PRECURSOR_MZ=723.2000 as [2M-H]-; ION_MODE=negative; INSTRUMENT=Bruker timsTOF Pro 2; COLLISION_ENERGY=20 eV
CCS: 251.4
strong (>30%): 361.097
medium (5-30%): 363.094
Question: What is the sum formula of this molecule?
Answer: C18H19ClN2O4
